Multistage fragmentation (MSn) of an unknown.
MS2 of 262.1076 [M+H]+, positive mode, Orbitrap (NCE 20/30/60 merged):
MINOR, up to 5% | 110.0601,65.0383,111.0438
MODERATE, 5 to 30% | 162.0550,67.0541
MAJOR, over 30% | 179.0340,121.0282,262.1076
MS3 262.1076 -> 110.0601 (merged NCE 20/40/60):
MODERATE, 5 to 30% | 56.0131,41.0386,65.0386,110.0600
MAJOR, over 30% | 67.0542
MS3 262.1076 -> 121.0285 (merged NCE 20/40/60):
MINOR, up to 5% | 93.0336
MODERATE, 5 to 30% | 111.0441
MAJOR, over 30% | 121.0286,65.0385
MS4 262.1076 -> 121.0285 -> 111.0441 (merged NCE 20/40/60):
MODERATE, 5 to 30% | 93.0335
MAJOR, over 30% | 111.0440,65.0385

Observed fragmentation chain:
C14H16NO4+ -(C8H8O3)-> C6H8NO+
C14H16NO4+ -(C7H11NO2)-> C7H5O2+
1. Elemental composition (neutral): C14H15NO4
2. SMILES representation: C1C=CCCN1C(=O)c1ccc(OCC(=O)O)cc1
